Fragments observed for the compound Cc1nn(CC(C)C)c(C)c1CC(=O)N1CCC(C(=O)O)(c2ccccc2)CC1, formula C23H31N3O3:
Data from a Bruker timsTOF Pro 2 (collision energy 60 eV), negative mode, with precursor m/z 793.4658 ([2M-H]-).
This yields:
352.240:100 191.119:37 186.092:5 160.113:2
